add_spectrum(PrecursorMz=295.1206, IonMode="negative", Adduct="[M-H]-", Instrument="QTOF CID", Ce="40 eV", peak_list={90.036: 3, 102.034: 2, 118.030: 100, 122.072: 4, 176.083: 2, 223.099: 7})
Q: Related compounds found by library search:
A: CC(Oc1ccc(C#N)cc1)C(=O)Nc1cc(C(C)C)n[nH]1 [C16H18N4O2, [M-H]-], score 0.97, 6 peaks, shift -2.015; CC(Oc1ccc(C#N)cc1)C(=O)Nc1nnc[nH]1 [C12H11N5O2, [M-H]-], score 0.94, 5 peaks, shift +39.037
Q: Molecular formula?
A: C16H16N4O2
Q: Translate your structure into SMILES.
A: CC(Oc1ccc(C#N)cc1)C(=O)Nc1cc(C2CC2)n[nH]1
